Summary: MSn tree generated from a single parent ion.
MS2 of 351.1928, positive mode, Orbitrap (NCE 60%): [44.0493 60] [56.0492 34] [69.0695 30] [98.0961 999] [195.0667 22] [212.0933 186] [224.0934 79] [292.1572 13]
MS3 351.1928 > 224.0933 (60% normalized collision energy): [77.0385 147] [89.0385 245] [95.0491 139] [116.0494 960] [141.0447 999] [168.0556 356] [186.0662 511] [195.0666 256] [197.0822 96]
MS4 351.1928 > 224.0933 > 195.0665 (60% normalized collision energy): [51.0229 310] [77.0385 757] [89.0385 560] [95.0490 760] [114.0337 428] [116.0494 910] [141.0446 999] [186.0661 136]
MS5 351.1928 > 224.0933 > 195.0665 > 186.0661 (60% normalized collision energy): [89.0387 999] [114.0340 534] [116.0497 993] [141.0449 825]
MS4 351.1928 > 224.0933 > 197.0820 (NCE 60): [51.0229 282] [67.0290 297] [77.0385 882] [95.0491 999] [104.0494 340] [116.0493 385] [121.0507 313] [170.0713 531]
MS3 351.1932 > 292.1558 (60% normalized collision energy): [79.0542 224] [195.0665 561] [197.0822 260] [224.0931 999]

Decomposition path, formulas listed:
C19H23N6O+ -(C7H13NO)-> C12H10N5+ -(CH3N)-> C11H7N4+
C19H23N6O+ -(C7H13NO)-> C12H10N5+ -(CHN)-> C11H9N4+
C19H23N6O+ -(C2H5NO)-> C17H18N5+
adduct	[M+H]+
formula	C19H22N6O
smiles	CC(=O)N1CCC(CNc2ncnc3c2ncn3-c2ccccc2)CC1
